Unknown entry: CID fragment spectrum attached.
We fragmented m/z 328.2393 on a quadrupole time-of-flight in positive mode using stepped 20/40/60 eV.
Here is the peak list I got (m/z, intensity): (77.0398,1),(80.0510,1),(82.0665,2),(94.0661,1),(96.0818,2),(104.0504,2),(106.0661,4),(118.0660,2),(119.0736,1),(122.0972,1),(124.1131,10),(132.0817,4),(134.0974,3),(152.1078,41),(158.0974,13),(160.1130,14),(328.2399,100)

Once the [M+H]+ adduct is accounted for, M = 328.2393 - 1.0073 = 327.2320 Da.
Candidate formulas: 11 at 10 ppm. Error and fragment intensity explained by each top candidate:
C17H30FN3O2 -0.6 ppm, 64%
C18H34NO2P -2.1 ppm, 63%
C20H29N3O +2.9 ppm, 96%
C20H29N3O (+2.9 ppm, RDBE 8) gives the best fit to the product ions.
My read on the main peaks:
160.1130 C11H14N+, loss of C9H16N2O
158.0974 C11H12N+, loss of C9H18N2O
152.1078 C9H14NO+, loss of C11H16N2
124.1131 C8H14N+, loss of C12H16N2O
106.0661 C7H8N+, loss of C13H22N2O
Putative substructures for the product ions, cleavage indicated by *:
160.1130 *C1CCN(c2ccccc2)CC1
158.0974 *C1CCN(c2ccccc2)CC1
152.1078 *C(=O)C1CCN(C2CC2)CC1
124.1131 *C1CCN(C2CC2)CC1
Structure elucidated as O=C(NC1CCN(c2ccccc2)CC1)C1CCN(C2CC2)CC1; its formula is C20H29N3O.
